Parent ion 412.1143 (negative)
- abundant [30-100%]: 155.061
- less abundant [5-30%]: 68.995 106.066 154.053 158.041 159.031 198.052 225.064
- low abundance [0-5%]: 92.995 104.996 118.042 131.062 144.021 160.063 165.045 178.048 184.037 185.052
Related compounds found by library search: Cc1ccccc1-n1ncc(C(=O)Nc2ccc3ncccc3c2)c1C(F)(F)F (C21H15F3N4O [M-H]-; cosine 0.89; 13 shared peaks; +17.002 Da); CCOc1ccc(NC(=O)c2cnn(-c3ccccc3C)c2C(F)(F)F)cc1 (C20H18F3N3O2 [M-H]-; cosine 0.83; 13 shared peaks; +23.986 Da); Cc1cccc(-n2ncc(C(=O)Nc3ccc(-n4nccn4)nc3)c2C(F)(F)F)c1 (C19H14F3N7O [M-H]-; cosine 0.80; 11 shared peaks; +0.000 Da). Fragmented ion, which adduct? [M-H]-. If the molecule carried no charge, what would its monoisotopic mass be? 413.1212. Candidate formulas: C15H26Cl2FN5OS (-0.8 ppm), C19H14F3N7O (+0.9 ppm), C14H28F4NO2PS2 (-4.7 ppm), C21H20F5NS (-5.0 ppm), C29H19NS (-5.4 ppm); 181 CHNOPSFCl formulas within 10 ppm. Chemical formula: C19H14F3N7O. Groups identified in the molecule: amide; benzene ring; pyridine; pyrazole; trifluoromethyl. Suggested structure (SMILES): Cc1ccccc1-n1ncc(C(=O)Nc2ccc(-n3cncn3)nc2)c1C(F)(F)F. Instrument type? Bruker timsTOF Pro 2. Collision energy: 60 eV. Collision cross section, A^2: 196.8.
